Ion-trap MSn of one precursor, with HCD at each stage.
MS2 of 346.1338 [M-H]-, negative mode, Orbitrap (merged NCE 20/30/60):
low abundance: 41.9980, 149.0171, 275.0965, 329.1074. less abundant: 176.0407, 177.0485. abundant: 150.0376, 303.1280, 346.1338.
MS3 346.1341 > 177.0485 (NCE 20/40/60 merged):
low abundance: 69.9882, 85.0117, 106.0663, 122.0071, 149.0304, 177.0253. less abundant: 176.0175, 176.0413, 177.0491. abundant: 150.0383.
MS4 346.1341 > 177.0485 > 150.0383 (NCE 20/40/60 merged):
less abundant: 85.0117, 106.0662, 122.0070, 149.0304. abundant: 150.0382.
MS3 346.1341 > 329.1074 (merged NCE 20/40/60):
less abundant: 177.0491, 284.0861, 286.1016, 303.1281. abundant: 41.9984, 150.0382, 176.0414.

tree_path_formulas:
C16H20N5O2S- -(C7H11N3O2)-> C9H9N2S- -(CHN)-> C8H8NS-
C16H20N5O2S- -(H3N)-> C16H17N4O2S-
{"formula": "C16H21N5O2S", "name": "2-[3-(carbamoylamino)pyrrolidin-1-yl]-N-(3-cyano-4,5,6,7-tetrahydro-1-benzothiophen-2-yl)acetamide", "smiles": "N#Cc1c(NC(=O)CN2CCC(NC(N)=O)C2)sc2c1CCCC2"}
